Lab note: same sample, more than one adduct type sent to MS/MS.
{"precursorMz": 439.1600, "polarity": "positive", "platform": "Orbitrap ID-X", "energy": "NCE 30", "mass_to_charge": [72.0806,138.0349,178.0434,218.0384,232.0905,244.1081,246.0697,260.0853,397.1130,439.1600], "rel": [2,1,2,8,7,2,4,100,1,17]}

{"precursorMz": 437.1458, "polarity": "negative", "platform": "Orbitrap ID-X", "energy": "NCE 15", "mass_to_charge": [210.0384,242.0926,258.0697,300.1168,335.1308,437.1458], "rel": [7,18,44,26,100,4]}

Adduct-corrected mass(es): 438.1527 from 439.1600 as [M+H]+; 438.1531 from 437.1458 as [M-H]-.
- Molecular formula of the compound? C23H23FN4O2S
- Which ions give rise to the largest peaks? from the [M+H]+ precursor, 260.0853 C13H14N3OS+; 246.0697 C12H12N3OS+; 232.0905 C12H14N3S+; 218.0384 C10H8N3OS+
- Structure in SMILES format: CCC(SC1=Nc2ccccc2C2=NC(C(C)C)C(=O)N12)C(=O)Nc1ccc(F)cc1
